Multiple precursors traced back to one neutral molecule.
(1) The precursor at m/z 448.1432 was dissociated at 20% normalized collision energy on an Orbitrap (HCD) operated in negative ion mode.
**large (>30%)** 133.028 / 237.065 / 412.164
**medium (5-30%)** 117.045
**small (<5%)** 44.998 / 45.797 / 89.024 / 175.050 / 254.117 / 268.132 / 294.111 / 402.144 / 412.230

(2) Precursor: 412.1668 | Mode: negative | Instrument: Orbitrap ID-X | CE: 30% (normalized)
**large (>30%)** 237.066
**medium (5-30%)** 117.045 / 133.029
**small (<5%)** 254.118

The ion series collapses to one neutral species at 413.1738 from 448.1432 as [M+Cl]-, 413.1741 from 412.1668 as [M-H]-.
- Elemental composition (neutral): C25H23N3O3
- Annotated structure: CCc1cccc(C)c1NC(=O)COc1ccccc1C(=O)Nc1ccc(C#N)cc1
